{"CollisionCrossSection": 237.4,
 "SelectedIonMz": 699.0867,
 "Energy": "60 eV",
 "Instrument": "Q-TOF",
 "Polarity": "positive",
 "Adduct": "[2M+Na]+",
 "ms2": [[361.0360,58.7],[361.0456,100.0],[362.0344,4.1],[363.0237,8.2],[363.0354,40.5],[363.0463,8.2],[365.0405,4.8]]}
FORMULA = C15H15ClN2O3S
